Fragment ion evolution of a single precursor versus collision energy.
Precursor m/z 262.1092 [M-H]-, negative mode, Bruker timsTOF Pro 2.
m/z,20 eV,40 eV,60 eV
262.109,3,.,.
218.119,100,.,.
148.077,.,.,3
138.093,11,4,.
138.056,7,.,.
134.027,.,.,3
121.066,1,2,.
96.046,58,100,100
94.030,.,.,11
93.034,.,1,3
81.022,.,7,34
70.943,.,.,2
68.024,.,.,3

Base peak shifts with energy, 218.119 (C13H16NO2-) first, then 96.046 (C5H6NO-) at the top of the ramp.
Fragments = 218.119 C13H16NO2-, 138.093 C8H12NO-, 96.046 C5H6NO-, 94.030 C5H4NO-
Formula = C14H17NO4
Smiles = O=C(CC1=CCCCC1)NCc1ccc(C(=O)O)o1
